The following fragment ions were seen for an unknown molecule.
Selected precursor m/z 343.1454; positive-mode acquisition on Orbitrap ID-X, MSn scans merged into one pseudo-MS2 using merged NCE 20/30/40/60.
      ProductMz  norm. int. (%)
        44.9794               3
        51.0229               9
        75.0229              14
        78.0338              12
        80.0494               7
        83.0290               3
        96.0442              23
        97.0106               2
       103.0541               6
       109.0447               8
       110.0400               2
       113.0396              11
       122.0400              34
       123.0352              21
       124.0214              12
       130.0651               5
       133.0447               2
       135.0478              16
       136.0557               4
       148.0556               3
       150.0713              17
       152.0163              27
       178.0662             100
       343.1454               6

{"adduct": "[M+H]+", "neutral_mass": "342.1380", "precursor_ion": "C19H20FN2O3+", "fragments": "178.0662 C10H9FNO+; 150.0713 C9H9FN+; 135.0478 C8H6FN+; 122.0400 C7H5FN+; 96.0442 C5H6NO+", "diagnostic_ions": "109.0447 = fluorobenzyl", "formula": "C19H19FN2O3", "rdbe": "11", "groups": "amide; lactam; benzene ring; aryl fluoride", "smiles": "Cc1ccccc1OCC(=O)NC1CC(=O)N(c2ccc(F)cc2)C1"}
